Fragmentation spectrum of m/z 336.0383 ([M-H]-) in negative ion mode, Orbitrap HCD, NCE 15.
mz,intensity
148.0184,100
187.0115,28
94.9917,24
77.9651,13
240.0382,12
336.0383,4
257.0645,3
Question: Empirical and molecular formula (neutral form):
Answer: C8H15N7O2S3
Question: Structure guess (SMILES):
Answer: NC(N)=Nc1nc(CSCCC(N)=NS(N)(=O)=O)cs1
Question: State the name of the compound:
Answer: famotidine
